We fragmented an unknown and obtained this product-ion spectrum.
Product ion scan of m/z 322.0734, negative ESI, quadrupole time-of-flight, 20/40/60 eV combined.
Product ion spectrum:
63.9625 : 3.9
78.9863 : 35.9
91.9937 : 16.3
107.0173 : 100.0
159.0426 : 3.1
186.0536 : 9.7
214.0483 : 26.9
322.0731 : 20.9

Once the [M-H]- adduct is accounted for, M = 322.0734 + 1.0073 = 323.0807 Da.
Mass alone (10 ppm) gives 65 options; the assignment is C13H16F3NO3S, error +1.2 ppm, RDBE 5.
Taking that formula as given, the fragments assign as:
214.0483 C10H7F3NO-, loss of C3H8O2S
186.0536 C9H7F3N-, loss of C4H8O3S
159.0426 C8H6F3-, loss of C5H9NO3S
107.0173 C3H7O2S-, loss of C10H8F3NO
78.9863 CH3O2S-, loss of C12H12F3NO
63.9625 O2S-, loss of C13H15F3NO
Structural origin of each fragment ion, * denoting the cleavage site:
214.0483 *C(=O)NCc1ccc(C(F)(F)F)cc1C
186.0536 *NCc1ccc(C(F)(F)F)cc1C
159.0426 *c1ccc(C(F)(F)F)cc1C
107.0173 *C(C)S(C)(=O)=O
Verdict: Cc1cc(C(F)(F)F)ccc1CNC(=O)C(C)S(C)(=O)=O (formula C13H16F3NO3S).
